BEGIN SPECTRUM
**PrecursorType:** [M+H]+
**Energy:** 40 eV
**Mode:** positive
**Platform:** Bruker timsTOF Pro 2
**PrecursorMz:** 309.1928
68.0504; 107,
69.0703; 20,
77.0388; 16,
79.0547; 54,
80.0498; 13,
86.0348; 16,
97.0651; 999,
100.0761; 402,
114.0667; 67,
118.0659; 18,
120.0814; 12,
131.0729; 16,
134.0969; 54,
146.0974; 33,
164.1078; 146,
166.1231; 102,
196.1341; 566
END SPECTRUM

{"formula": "C15H24N4O3", "groups": "methoxy; tertiary amine; pyrrolidine", "smiles": "CCn1c(C2CC(OC)CN2CC2=CCCOC2)n[nH]c1=O"}
